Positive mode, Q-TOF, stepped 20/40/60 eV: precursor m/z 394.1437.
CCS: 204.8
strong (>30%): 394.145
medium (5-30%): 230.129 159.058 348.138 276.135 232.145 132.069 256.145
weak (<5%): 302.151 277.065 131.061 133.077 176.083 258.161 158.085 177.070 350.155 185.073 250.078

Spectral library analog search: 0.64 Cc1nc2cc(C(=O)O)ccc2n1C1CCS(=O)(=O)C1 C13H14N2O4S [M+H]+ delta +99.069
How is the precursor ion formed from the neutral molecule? [M+H]+
Possible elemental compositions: C18H23N3O5S (+1.5 ppm), C16H25F2N3O2S2 (+2.0 ppm), C15H27ClF3NO3S (+3.0 ppm), C23H20FNO4 (-3.1 ppm), C20H25FNO2PS (+9.3 ppm); 129 CHNOPSFCl formulas within 10 ppm
Molecular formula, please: C18H23N3O5S
Give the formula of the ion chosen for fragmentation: C18H24N3O5S+
Identify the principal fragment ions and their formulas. 348.138 C17H22N3O3S+, 276.135 C14H18N3O3+, 232.145 C13H18N3O+, 230.129 C13H16N3O+, 132.069 C8H8N2+
Which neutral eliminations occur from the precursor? CH2O2 (formic acid (or H2O + CO)) to 348.138
Structure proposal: Cc1nc2cc(C(=O)NC(C(=O)O)C(C)C)ccc2n1C1CCS(=O)(=O)C1
